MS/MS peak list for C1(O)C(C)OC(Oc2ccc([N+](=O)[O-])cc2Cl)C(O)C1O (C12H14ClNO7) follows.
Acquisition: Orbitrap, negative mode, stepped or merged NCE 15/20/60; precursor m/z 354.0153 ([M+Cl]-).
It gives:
136.004[3], 141.983[5], 171.981[100]
